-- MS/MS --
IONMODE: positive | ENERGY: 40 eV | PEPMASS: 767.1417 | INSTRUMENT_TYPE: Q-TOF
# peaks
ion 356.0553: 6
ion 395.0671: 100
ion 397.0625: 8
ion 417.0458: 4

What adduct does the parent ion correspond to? [2M+Na]+. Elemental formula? C16H15F3N2O3S. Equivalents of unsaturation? 9.
